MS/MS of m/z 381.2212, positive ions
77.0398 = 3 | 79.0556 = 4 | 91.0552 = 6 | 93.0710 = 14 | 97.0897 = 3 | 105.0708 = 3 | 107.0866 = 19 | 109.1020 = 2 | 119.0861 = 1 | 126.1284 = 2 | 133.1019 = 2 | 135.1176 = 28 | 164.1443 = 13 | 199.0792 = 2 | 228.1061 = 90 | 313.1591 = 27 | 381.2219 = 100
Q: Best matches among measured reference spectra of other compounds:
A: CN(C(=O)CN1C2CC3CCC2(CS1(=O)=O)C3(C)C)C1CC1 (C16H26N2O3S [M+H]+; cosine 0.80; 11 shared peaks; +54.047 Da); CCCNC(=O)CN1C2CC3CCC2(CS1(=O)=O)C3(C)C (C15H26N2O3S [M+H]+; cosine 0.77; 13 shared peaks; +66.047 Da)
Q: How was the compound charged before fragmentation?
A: [M+H]+
Q: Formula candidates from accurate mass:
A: C20H29F5O (+0.2 ppm), C20H32N2O3S (+1.5 ppm), C15H27F3N6O2 (-2.2 ppm), C13H26F6N6 (+4.2 ppm), C19H35Cl2FN2 (-5.8 ppm); 50 CHNOPSFCl formulas within 10 ppm
Q: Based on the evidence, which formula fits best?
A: C20H32N2O3S
Q: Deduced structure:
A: CC1(C)C2CCC13CS(=O)(=O)N(CC(=O)N(C1CCCC1)C1CC1)C3C2
Q: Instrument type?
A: Bruker timsTOF Pro 2
Q: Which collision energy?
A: 20/40/60 eV combined
Q: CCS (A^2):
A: 190.7
